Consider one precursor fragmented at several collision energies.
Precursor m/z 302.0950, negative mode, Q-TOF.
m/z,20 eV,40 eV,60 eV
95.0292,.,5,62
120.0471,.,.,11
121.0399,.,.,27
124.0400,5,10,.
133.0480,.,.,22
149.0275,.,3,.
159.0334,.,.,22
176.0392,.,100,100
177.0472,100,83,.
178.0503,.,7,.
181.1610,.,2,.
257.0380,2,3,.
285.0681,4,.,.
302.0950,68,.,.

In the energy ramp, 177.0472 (C9H6FN2O-) starts as the base peak and 176.0392 (C9H5FN2O-) ends as it.
{"adduct": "[M-H]-", "formula": "C15H14FN3O3", "smiles": "C1CC(C(N)=O)C1C(=O)Nc1cc(-c2ccc(F)cc2)on1"}
